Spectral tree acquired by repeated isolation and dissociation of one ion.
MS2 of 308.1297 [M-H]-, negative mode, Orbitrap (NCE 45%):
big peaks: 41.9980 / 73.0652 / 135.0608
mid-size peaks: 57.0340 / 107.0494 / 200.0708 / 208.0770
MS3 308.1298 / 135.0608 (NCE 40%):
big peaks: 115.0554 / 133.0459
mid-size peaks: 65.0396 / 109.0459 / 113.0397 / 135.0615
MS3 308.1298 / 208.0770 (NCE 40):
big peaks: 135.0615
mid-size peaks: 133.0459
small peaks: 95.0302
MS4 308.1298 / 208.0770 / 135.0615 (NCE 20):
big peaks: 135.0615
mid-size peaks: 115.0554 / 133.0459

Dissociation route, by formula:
C16H19FNO4-, minus C7H11NO4 gives C9H8F-
Best-fit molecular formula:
C16H20FNO4
Can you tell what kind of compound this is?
Pyrrolidines / Phenylpyrrolidines
Write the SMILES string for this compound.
CC(C)(C)OC(=O)N1CC(C(=O)O)C(c2cccc(F)c2)C1
